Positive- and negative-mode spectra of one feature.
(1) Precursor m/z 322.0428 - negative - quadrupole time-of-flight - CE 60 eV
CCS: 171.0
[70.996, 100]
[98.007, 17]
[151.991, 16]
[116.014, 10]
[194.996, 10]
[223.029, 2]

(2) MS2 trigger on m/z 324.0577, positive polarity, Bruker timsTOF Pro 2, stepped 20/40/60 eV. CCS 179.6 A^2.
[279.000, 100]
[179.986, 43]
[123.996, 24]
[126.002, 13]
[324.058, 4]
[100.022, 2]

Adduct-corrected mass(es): 323.0501 from 322.0428 as [M-H]-, 323.0504 from 324.0577 as [M+H]+.
- What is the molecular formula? C14H14ClN3O2S
- Major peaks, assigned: from the [M+H]+ precursor, 279.000 C12H8ClN2O2S+, 126.002 C5H4NOS+
- Molecular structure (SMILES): CCNC(=O)c1cc(Cl)ccc1NC(=O)c1scnc1C
- Putative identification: N-[4-chloro-2-(ethylcarbamoyl)phenyl]-4-methyl-1,3-thiazole-5-carboxamide
